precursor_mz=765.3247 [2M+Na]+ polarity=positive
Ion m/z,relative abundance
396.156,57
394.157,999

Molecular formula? C20H25N3O2S. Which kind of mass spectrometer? Bruker timsTOF Pro 2. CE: 20 eV. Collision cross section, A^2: 264.1.
